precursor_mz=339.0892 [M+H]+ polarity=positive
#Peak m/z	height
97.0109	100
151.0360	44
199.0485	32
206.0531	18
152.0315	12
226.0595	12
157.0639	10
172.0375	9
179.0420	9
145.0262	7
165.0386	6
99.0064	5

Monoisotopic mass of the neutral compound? 338.0813
Determine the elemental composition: C15H13F3N4S
Parent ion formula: C15H14F3N4S+
MS2 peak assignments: 206.0531 C10H6F2N3+, 152.0315 C8H4F2N+, 97.0109 C5H5S+
What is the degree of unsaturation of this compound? 10
Proposed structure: FC(F)(F)c1cccc(C(NCc2ccsc2)c2nnc[nH]2)c1
Instrument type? Bruker timsTOF Pro 2
Which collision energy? 60 eV
Collision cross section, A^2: 175.4
